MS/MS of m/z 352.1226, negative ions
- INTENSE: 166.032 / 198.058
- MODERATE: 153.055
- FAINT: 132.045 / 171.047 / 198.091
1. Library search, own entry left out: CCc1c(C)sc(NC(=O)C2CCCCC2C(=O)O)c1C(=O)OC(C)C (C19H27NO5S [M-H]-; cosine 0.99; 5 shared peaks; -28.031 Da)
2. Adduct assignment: [M-H]-
3. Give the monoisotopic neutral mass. 353.1297
4. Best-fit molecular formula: C17H23NO5S
5. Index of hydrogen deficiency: 7
6. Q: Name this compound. 2-({[3-(methoxycarbonyl)-5-propylthien-2-yl]amino}carbonyl)cyclohexanecarboxylic acid
7. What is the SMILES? CCCc1cc(C(=O)OC)c(NC(=O)C2CCCCC2C(=O)O)s1
8. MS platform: Orbitrap ID-X
9. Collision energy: NCE 20%
